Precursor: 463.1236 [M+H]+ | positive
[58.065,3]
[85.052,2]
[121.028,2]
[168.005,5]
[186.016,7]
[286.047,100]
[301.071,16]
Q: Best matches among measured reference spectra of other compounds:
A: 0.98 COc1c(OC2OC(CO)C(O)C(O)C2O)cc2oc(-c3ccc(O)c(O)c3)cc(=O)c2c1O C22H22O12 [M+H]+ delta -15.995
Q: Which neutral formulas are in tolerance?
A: C22H22O11 (+0.2 ppm), C22H21F2N2O5P (+1.5 ppm), C19H14N10O5 (+3.2 ppm), C17H21F6N2O4P (+4.4 ppm); 187 CHNOPSFCl formulas within 5 ppm
Q: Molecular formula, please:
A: C22H22O11
Q: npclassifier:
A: Shikimates and Phenylpropanoids > Flavonoids > Flavones
Q: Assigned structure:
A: C1(O)C(O)C(CO)OC(Oc2cc3oc(-c4ccc(O)cc4)cc(=O)c3c(O)c2OC)C1O
Q: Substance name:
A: Homoplantaginin
Q: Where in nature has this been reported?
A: Salvia rosmarinus, Scutellaria albida, Salvia officinalis, Eriocaulon buergerianum and others
Q: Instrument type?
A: Orbitrap ID-X
Q: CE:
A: NCE 60
